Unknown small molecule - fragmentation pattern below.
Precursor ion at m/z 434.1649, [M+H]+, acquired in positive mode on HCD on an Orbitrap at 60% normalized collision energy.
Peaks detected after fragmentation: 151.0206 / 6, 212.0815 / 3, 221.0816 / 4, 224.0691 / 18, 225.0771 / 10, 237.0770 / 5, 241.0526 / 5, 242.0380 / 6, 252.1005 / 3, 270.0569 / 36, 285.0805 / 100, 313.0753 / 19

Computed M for [M+H]+: 434.1649 - 1.0073 = 433.1576
Elemental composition C23H23N5O2S (+0.9 ppm, RDBE 15), picked from 88 formulas within 5 ppm.
My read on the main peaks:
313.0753 C15H13N4O2S+, loss of C8H11N
285.0805 C14H13N4OS+, loss of C9H11NO
242.0380 C12H8N3OS+, loss of C11H16N2O
237.0770 C13H9N4O+, loss of C10H15NOS
225.0771 C12H9N4O+, loss of C11H15NOS
Bond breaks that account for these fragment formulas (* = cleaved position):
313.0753 *C(=O)CSc1nnc(C)c2cnn(-c3ccccc3OC)c12
285.0805 *CSc1nnc(C)c2cnn(-c3ccccc3OC)c12
237.0770 *c1nnc(C)c2cnn(-c3ccccc3OC)c12
The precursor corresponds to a C23H23N5O2S species with structure COc1ccccc1-n1ncc2c(C)nnc(SCC(=O)Nc3cccc(C)c3C)c21.
